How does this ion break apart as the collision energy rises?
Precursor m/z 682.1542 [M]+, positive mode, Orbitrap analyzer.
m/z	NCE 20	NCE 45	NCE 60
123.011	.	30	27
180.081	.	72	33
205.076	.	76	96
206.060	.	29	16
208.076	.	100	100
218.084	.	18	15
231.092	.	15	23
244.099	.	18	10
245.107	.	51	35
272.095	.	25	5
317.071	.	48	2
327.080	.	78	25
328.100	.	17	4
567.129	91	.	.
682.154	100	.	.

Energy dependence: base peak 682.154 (C32H32N3O10S2+) at low CE -> 208.076 (C14H10NO+) at high CE.
Which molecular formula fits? C32H32N3O10S2+. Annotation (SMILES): Cc1ccc(S(=O)(=O)N(CCCC(=O)ON2C(=O)CCC2=O)C(=O)c2c3ccccc3[n+](CCCS(=O)(=O)O)c3ccccc23)cc1.
